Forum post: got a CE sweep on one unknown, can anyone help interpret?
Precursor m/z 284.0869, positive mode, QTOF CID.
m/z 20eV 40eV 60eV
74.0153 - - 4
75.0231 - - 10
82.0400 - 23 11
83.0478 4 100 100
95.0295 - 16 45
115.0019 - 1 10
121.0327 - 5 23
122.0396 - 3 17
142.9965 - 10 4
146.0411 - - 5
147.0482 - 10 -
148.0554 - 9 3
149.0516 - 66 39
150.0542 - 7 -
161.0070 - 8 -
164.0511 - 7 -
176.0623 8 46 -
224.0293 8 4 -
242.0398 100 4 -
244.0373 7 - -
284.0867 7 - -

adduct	[M+H]+
fragments	242.0398 C9H9FN3O2S+, 142.9965 C6H4FOS+, 115.0019 C5H4FS+, 95.0295 C6H4F+, 82.0400 C3H4N3+, 75.0231 C6H3+
formula	C12H14FN3O2S
smiles	CC(C)n1nccc1NS(=O)(=O)c1cccc(F)c1
